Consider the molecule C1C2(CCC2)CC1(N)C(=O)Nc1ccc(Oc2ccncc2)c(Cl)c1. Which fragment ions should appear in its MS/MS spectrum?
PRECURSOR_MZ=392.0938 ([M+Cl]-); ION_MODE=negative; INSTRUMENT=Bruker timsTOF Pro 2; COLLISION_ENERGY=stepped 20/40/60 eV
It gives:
strong (>30%): 356.117 [C19H19ClN3O2-] 219.034
medium (5-30%): 288.056 140.998
weak (<5%): 238.121 96.970
Collision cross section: 201.0
